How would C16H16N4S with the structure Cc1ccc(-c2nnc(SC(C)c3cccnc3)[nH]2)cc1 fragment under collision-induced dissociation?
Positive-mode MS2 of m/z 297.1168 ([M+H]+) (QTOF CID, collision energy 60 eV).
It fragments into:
(106.0654, 100) (C7H8N+)|(118.0655, 42)|(79.0417, 22) (C5H5N+)|(91.0541, 12) (C7H7+)|(78.0340, 6) (C5H4N+)|(117.0575, 5)|(77.0387, 5) (C6H5+)|(133.0767, 3)|(116.0496, 3)|(192.0591, 2) (C9H10N3S+)|(134.0836, 2)
